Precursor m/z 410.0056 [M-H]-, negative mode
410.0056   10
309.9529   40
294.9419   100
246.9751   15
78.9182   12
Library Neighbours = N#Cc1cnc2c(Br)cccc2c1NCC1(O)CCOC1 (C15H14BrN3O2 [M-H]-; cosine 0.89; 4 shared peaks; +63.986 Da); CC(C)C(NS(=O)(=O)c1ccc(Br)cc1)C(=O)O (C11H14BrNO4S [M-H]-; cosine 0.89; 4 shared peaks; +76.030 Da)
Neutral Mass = 411.0140
Formula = C17H18BrNO4S
Fragments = 309.9529 C12H9BrNO2S-; 294.9419 C12H8BrO2S-
Smiles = CC(C)C(NS(=O)(=O)c1ccc(-c2ccc(Br)cc2)cc1)C(=O)O
Instrument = Orbitrap ID-X
Collision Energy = NCE 30
